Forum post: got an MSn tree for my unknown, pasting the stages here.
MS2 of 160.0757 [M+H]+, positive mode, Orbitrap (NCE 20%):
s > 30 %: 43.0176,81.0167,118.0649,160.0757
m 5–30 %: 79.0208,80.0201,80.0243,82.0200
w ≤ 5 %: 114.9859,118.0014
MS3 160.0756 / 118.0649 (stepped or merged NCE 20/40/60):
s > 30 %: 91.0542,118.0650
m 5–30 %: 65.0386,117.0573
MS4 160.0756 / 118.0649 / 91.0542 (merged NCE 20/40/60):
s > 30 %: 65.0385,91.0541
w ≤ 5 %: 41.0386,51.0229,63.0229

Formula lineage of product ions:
C10H10NO+, minus C2H2O gives C8H8N+, minus CHN gives C7H7+
Formula	C10H9NO
Np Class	Alkaloids; Tryptophan alkaloids
Smiles	c1[nH]c2ccccc2c1C(C)=O
Name	3-Acetylindole
Reported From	Strychnos cathayensis
